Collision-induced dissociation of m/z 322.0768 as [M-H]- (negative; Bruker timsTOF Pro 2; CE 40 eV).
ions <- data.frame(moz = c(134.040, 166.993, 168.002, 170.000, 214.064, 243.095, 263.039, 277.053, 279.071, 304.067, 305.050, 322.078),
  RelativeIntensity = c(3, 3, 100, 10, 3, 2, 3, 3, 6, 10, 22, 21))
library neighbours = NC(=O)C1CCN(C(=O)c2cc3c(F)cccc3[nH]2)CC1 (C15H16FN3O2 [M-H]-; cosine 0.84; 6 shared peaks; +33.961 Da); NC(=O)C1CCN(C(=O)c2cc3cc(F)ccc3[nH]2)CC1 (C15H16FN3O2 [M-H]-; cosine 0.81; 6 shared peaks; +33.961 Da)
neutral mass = 323.0837
candidate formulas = C15H15ClFN3O2 (+1.2 ppm), C7H19ClFN5O4S (+3.2 ppm), C13H14FN5O2S (-3.6 ppm), C9H18N5O4PS (+7.3 ppm); 63 CHNOPSFCl formulas within 10 ppm
formula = C15H15ClFN3O2
smiles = NC(=O)C1CCN(C(=O)c2[nH]c3ccc(F)cc3c2Cl)CC1
